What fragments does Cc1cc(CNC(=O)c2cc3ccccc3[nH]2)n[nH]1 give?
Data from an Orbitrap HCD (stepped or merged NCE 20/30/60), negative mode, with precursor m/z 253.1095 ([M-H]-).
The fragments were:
Strong, above 30% of base peak: 41.9981 [CNO-],159.0557 [C9H7N2O-]
Medium, 5-30%: 116.0501 [C8H6N-],253.1089 [C14H13N4O-]
